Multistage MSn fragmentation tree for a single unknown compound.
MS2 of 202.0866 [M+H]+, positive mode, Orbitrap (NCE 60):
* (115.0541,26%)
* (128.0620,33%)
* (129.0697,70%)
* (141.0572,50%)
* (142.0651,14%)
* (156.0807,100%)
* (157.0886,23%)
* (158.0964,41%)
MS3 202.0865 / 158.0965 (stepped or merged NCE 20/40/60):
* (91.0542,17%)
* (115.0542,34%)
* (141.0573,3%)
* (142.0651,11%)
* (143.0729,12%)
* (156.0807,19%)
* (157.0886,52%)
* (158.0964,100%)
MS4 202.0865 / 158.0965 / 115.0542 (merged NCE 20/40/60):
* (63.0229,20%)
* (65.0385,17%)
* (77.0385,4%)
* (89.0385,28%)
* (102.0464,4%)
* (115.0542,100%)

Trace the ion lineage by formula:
C12H12NO2+, minus CO2 gives C11H12N+, minus C2H5N gives C9H7+
formula: C12H11NO2
name: 2,7-Dimethylquinoline-3-carboxylic acid
smiles: Cc1ccc2cc(C(=O)O)c(C)nc2c1
